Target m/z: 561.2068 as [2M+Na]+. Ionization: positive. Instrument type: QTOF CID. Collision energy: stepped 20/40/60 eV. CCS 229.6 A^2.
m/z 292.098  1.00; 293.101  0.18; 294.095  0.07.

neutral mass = 269.1086
formula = C13H19NO3S
fragments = 292.098 C13H19NNaO3S+
